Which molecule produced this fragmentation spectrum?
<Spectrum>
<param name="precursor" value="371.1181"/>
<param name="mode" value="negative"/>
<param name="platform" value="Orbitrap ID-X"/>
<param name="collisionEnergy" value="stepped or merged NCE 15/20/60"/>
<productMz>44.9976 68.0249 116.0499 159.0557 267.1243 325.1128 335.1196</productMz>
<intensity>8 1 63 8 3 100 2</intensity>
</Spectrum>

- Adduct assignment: [M+HCOO]-
- Molecular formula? C17H18N4OS
- Structure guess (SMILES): O=C(NC1CCN(c2nccs2)CC1)c1ccc2cc[nH]c2c1
